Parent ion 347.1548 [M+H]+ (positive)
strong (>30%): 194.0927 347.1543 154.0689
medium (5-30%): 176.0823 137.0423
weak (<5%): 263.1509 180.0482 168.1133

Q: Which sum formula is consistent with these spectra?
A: C17H22N4O2S
Q: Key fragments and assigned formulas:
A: 263.1509 C13H19N4O2+; 194.0927 C9H12N3O2+; 176.0823 C9H10N3O+; 154.0689 C8H12NS+; 137.0423 C8H9S+
Q: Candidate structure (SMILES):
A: Cn1nc(C2CCCO2)cc1NC(=O)N1CCCC1c1cccs1
Q: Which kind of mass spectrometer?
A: Bruker timsTOF Pro 2
Q: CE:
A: 20 eV
Q: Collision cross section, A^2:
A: 184.3
